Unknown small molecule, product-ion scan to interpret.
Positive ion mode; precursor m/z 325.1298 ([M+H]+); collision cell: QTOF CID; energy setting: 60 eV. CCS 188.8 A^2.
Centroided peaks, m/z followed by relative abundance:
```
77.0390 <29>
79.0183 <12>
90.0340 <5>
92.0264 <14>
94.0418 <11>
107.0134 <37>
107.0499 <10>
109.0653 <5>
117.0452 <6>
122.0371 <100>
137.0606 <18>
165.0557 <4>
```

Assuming [M+H]+, what neutral mass results? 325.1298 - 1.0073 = 324.1225 Da.
The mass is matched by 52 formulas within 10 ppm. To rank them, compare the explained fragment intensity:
C17H16N4O3 +0.9 ppm, 100%
C10H16N10OS -1.2 ppm, 100%
C14H17FN4O4 -2.7 ppm, 100%
C12H17ClN8O +3.5 ppm, 100%
C11H17N8O2P +4.1 ppm, 100%
Parsimony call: C17H16N4O3 (+0.9 ppm, RDBE 12) beats C10H16N10OS, which covers the fragments equally but needs more heteroatom kinds.
Top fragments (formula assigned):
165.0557 C9H9O3+, loss of C8H8N4
137.0606 C8H9O2+, loss of C9H8N4O
109.0653 C7H9O+, loss of C10H8N4O2
107.0499 C7H7O+, loss of C10H10N4O2
90.0340 C6H4N+, loss of C11H13N3O3
77.0390 C6H5+, loss of C11H12N4O3; phenyl
Candidate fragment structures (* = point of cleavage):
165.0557 *C(=O)c1cc(OC)cc(OC)c1
137.0606 *c1cc(OC)cc(OC)c1
90.0340 *Nc1cccc(*)c1
77.0390 *c1cccc(*)c1
The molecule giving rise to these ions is c1ccc(NC(=O)c2cc(OC)cc(OC)c2)cc1-c1nnc[nH]1 (C17H16N4O3).
